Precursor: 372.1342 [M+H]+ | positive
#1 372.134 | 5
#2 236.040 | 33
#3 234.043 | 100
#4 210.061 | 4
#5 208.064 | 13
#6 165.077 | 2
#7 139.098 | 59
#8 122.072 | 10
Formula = C17H18ClN7O
Fragments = 234.043 C11H9ClN3O+; 208.064 C10H11ClN3+; 139.098 C6H11N4+
Smiles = Cc1cc(NC(=O)NCCNc2cnccn2)nn1-c1ccccc1Cl
Instrument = Bruker timsTOF Pro 2
Collision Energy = 20 eV
Ccs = 191.3
